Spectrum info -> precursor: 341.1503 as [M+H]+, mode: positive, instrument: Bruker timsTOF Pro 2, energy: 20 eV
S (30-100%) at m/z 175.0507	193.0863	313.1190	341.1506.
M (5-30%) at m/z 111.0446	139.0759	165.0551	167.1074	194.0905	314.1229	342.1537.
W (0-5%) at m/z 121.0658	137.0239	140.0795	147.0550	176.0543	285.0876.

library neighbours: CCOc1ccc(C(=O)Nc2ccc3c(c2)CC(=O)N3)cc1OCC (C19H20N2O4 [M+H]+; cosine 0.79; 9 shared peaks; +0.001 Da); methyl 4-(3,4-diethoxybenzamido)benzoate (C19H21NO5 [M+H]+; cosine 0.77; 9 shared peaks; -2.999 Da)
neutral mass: 340.1423
candidate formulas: C16H21FN2O5 (-1.3 ppm), C19H20N2O4 (+2.1 ppm), C15H27F2O2PS (-2.1 ppm), C17H25FN2S2 (-3.8 ppm), C20H21FN2S (+6.1 ppm); 61 CHNOPSFCl formulas within 10 ppm
formula: C19H20N2O4
rdbe: 11
groups: amide; lactam; benzene ring
smiles: CCOc1ccc(C(=O)Nc2ccc3c(c2)C(=O)NC3)cc1OCC
